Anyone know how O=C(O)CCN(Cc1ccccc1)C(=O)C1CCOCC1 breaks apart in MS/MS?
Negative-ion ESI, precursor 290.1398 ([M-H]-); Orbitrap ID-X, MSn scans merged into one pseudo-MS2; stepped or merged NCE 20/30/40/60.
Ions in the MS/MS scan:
[41.998,0.06] "CNO-", [59.014,0.14] "C2H3O2-", [104.051,0.05] "C7H6N-", [178.087,0.30] "C10H12NO2-", [188.108,0.45] "C12H14NO-", [200.108,0.18] "C13H14NO-", [218.119,1.00] "C13H16NO2-", [290.140,0.06] "C16H20NO4-"
